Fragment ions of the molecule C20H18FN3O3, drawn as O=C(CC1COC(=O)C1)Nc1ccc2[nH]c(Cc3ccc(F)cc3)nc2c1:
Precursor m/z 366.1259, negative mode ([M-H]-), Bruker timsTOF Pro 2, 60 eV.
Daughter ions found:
131.048 23
238.078 24 C14H9FN3-
239.086 100
250.078 30 C15H9FN3-
252.094 28 C15H11FN3-
266.073 22
276.093 22 C17H11FN3-
278.109 23 C17H13FN3-
CCS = 205.3
